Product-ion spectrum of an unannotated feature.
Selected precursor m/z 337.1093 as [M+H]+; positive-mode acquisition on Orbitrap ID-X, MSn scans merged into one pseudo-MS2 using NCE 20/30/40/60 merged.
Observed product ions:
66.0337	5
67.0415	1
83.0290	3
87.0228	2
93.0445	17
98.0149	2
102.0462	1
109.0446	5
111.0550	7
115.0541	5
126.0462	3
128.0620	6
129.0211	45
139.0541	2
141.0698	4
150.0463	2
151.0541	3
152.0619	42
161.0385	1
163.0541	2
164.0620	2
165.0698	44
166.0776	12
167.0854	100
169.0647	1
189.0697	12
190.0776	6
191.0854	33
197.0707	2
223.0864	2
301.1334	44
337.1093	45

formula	C20H17ClN2O
groups	amide; benzene ring; pyridine; aryl chloride
smiles	O=C(CC(c1ccccc1)c1ccccc1)Nc1cccnc1Cl
